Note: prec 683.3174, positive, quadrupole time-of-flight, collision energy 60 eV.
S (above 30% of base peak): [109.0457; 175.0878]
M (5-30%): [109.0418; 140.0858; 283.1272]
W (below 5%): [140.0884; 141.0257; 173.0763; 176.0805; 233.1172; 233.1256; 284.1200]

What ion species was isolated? [2M+H]+. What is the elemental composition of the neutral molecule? C19H20FN3O2. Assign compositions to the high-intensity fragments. 176.0805 C9H10N3O+; 140.0858 C8H11FN+. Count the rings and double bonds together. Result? 11. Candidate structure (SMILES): c1(F)ccc(CN(C)C(=O)CNc2ccc3c(c2)NC(=O)CC3)cc1.
